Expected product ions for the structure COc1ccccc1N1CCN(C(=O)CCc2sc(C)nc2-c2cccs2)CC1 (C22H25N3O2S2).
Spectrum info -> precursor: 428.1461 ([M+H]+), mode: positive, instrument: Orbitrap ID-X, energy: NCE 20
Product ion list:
193.133; 178 / 194.009; 33 / 305.078; 32 / 385.103; 50 / 428.146; 1000
